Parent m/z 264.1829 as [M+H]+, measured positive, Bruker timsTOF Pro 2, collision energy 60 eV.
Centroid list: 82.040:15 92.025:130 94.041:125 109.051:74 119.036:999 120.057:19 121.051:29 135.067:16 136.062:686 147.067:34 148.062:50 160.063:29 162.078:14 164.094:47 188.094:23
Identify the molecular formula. C13H21N5O. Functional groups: alcohol; aniline nitrogen; imidazole; pyrimidine. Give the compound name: (2S)-2-[(9-ethyl-9H-purin-6-yl)amino]-3,3-dimethylbutan-1-ol. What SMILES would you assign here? CCn1cnc2c(NC(CO)C(C)(C)C)ncnc21.
